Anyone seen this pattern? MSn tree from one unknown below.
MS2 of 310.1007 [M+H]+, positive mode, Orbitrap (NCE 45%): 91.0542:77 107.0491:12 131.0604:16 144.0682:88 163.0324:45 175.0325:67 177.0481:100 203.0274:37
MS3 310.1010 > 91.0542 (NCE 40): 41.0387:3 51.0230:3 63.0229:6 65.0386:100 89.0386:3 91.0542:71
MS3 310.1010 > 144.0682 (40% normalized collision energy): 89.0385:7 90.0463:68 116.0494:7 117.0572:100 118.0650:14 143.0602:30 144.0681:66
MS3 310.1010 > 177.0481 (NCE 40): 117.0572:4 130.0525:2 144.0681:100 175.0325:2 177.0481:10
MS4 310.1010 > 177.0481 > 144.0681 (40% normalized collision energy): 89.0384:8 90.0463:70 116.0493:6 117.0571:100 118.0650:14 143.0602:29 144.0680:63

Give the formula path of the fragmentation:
C17H16N3OS+ -(C10H9N3OS)-> C7H7+
C17H16N3OS+ -(C8H7NO)-> C9H9N2S+ -(HS)-> C9H8N2+
{"formula": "C17H15N3OS", "smiles": "c1cccc2ncnc(SCC(=O)NCc3ccccc3)c12"}
